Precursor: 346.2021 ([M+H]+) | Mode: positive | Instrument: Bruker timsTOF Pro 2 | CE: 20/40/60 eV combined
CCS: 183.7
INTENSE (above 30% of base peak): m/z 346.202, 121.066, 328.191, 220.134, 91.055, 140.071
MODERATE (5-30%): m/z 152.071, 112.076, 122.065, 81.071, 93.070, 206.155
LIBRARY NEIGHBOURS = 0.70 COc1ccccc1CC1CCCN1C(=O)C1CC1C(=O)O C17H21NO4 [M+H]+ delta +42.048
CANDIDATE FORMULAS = C13H24F5N5 (-1.1 ppm), C20H27NO4 (+2.4 ppm), C15H28ClN5O2 (+4.8 ppm), C21H28FNS (+6.3 ppm), C18H26F3NO2 (+9.4 ppm); 27 CHNOPSFCl formulas within 10 ppm
FORMULA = C20H27NO4
PRECURSOR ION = C20H28NO4+
FRAGMENTS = 328.191 C20H26NO3+; 220.134 C13H18NO2+; 152.071 C8H10NO2+; 140.071 C7H10NO2+; 121.066 C8H9O+; 112.076 C6H10NO+; 91.055 C7H7+; 81.071 C6H9+
SMILES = COc1ccccc1C1(CNC(=O)C2CCC(C(=O)O)C2)CCCC1
